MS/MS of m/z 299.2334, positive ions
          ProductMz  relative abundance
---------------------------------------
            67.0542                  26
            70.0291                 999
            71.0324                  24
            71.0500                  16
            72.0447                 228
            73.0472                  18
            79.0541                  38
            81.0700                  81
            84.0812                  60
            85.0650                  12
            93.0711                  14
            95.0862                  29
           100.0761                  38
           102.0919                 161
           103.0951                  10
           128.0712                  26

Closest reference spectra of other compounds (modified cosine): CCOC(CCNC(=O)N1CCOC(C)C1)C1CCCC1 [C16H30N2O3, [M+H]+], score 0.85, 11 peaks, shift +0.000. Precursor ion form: [M+H]+. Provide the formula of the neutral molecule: C16H30N2O3. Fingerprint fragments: 100.0761 = methylene-morpholinium. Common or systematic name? N-[(2-tert-butyloxan-3-yl)methyl]-3-methylmorpholine-4-carboxamide. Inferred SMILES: CC1COCCN1C(=O)NCC1CCCOC1C(C)(C)C. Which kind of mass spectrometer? Bruker timsTOF Pro 2. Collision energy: 60 eV. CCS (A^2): 172.9.
